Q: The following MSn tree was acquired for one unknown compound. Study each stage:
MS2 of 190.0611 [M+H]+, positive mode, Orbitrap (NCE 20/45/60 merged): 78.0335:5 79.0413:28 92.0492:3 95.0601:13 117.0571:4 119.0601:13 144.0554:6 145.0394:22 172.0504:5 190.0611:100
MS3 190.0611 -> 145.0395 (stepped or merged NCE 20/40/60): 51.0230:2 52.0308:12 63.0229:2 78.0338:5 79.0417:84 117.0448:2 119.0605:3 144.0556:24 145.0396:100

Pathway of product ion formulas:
C9H8N3O2+ -(CH3NO)-> C8H5N2O+
Q: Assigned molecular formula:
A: C9H7N3O2
Q: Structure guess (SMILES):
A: O=C(O)c1cnn(-c2ccncc2)c1
